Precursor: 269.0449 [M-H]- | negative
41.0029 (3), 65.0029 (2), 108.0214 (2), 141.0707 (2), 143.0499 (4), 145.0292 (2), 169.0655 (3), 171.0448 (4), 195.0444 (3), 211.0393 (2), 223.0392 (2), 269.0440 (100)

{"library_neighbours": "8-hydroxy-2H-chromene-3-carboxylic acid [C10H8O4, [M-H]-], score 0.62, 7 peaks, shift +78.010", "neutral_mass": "270.0528", "formula": "C15H10O5", "rdbe": "11", "class": "Flavonoids / Flavones", "np_class": "Shikimates and Phenylpropanoids; Flavonoids; Flavonols", "name": "Galangin", "smiles": "O=c1c(O)c(-c2ccccc2)oc2cc(O)cc(O)c12", "reported_from": "Populus candicans, Populus balsamifera, Populus alba and 28 more", "instrument": "Orbitrap ID-X", "collision_energy": "stepped or merged NCE 20/45/60"}
